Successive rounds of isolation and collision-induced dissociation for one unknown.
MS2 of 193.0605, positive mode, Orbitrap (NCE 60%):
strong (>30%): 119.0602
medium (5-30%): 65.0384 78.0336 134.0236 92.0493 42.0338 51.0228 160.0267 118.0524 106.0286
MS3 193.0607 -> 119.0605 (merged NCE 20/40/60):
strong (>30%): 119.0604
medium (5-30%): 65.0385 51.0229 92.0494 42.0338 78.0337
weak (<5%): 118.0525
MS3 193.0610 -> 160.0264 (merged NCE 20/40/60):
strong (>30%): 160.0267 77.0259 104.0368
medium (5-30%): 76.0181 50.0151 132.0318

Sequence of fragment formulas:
C9H9N2O3+ -(C2H2O3)-> C7H7N2+
C9H9N2O3+ -(CH5O)-> C8H4N2O2+
Question: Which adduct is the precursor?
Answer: [M+H]+
Question: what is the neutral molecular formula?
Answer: C9H8N2O3
Question: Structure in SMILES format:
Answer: Cn1cc(-c2ccoc2C(=O)O)cn1
Question: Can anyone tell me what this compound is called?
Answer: 3-(1-methyl-1H-pyrazol-4-yl)furan-2-carboxylic acid
